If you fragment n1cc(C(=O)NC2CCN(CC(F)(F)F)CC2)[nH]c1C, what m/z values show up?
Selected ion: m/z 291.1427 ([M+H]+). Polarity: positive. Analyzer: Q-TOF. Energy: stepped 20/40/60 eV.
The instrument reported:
166.085 999 C7H11F3N+
291.143 828 C12H18F3N4O+
109.040 442 C5H5N2O+
110.026 100
138.054 94 C5H7F3N+
183.111 53 C7H14F3N2+
112.038 52 C3H5F3N+
81.045 47
